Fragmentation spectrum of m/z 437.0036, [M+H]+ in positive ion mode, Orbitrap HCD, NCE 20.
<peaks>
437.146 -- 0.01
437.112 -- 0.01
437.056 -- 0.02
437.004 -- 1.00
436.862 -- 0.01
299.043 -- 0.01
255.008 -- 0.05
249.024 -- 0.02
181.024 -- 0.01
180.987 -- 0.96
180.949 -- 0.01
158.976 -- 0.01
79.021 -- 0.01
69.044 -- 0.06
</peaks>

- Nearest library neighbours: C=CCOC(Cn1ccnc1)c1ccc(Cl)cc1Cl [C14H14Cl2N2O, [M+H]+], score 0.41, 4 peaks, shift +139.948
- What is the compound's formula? C20H15Cl3N2OS
- Interpreted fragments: 255.008 C11H9Cl2N2O+; 180.987 C9H6ClS+; 69.044 C3H5N2+
- How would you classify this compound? 1-benzothiophenes
- Compound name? Sertaconazole
- What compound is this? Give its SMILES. Clc1ccc(C(Cn2ccnc2)OCc2csc3c(Cl)cccc23)c(Cl)c1
